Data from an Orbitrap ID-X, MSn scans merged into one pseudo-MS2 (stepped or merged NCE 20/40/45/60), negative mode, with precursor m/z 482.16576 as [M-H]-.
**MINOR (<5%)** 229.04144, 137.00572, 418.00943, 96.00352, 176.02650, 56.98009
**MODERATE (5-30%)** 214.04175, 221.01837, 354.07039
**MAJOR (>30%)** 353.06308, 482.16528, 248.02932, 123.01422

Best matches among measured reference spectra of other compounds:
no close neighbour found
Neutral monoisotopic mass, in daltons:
483.1747
Write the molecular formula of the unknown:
C26H30ClN3O2S
Precursor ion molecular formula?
C26H29ClN3O2S-
Give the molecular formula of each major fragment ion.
137.00572 C7H5OS-; 123.01422 C6H5NS-
Structural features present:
amide; alcohol; tertiary amine; benzene ring; piperazine; thiophene; aryl chloride
Assigned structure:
CCc1cc(C(c2ccc(Cl)cc2)N2CCN(CCO)CC2)c(NC(=O)c2ccccc2)s1
Common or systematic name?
N-(3-{(4-chlorophenyl)[4-(2-hydroxyethyl)piperazin-1-yl]methyl}-5-ethylthiophen-2-yl)benzamide
